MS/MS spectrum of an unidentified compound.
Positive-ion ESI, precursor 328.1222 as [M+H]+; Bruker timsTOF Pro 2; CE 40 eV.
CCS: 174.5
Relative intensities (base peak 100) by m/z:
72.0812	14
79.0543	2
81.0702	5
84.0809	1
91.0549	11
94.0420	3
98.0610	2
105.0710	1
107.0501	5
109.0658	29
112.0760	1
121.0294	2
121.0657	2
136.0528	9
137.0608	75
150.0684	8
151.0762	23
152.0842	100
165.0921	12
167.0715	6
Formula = C15H21NO5S
Smiles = O(C)c1cc(S(=O)(=O)CC(=O)N(C)C2CC2)c(C)cc1OC
Name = N-cyclopropyl-2-(4,5-dimethoxy-2-methylbenzenesulfonyl)-N-methylacetamide
